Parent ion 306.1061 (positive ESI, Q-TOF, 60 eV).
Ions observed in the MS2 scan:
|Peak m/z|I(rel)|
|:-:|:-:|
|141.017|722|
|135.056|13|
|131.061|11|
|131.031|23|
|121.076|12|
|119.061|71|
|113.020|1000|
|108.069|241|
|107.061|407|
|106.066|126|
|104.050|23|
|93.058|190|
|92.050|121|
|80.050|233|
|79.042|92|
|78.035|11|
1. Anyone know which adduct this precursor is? [M+H]+
2. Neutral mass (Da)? 305.0976
3. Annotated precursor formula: C15H14F2N3O2+
4. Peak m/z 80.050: C5H6N+
5. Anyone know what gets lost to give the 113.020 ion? C9H11N3O2
6. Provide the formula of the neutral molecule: C15H13F2N3O2
7. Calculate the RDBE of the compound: 10
8. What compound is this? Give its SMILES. O=C(CNC(=O)c1cc(F)cc(F)c1)NCc1ccncc1
